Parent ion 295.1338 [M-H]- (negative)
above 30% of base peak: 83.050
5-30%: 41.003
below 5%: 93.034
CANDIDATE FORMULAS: C19H20O3 (-0.6 ppm), C9H18F2N6O3 (+0.8 ppm), C13H26Cl2N2O (-3.9 ppm); 16 CHNOPSFCl formulas within 5 ppm
FORMULA: C19H20O3
CLASS: Diarylheptanoids / Linear diarylheptanoids
SMILES: O=C(C=CCCc1ccc(O)cc1)CCc1ccc(O)cc1
NAME: Platyphyllenone
REPORTED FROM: Betula platyphylla, Alnus japonica and others
INSTRUMENT: Orbitrap ID-X
COLLISION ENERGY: NCE 60
